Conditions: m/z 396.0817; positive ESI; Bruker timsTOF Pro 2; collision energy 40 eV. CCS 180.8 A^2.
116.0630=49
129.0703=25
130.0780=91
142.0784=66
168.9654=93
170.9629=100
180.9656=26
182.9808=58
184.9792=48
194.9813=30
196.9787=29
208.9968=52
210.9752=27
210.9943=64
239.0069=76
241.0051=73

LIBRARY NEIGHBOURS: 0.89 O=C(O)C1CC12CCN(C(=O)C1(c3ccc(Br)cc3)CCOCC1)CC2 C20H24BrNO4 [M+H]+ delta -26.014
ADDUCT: [M+H]+
NEUTRAL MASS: 395.0732
FORMULA: C18H22BrNO4
FRAGMENTS: 239.0069 C11H12BrO+; 168.9654 C7H6Br+; 130.0780 C10H10+
SMILES: O=C(O)C1CCN(C(=O)C2(c3ccc(Br)cc3)CCOCC2)CC1
NAME: 1-[4-(4-bromophenyl)oxane-4-carbonyl]piperidine-4-carboxylic acid
